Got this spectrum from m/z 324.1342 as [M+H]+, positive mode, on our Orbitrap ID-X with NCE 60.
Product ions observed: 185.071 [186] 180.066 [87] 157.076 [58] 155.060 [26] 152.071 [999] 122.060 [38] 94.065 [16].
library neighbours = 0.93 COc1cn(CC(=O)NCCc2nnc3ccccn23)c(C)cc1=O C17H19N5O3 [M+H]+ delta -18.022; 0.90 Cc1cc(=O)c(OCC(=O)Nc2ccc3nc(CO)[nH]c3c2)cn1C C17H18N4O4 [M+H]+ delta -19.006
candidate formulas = C18H17N3O3 (-0.2 ppm), C10H18F5N3O3 (+0.3 ppm), C12H18N7O2P (+3.0 ppm); 21 CHNOPSFCl formulas within 5 ppm
formula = C18H17N3O3
fragments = 185.071 C11H9N2O+; 180.066 C9H10NO3+; 157.076 C10H9N2+; 152.071 C8H10NO2+; 122.060 C7H8NO+
rdbe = 12
smiles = Cc1cc(=O)c(OCC(=O)Nc2cccc3cccnc23)cn1C
